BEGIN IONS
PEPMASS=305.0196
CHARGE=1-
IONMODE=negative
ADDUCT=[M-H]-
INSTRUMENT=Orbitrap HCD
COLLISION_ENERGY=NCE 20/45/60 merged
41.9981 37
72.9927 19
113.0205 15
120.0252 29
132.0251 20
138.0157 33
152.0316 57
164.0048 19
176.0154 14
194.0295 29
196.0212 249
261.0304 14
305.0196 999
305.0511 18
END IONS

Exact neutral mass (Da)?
306.0275
Neutral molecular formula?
C14H8F2N2O2S
Fragment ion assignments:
138.0157 C7H2F2N-; 41.9981 CNO-
Are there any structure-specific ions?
41.9981 = cyanate
Structure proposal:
c1csc(-c2cc(NC(=O)c3cc(F)cc(F)c3)on2)c1
Compound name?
3,5-DIFLUORO-N-[3-(THIOPHEN-2-YL)-1,2-OXAZOL-5-YL]BENZAMIDE
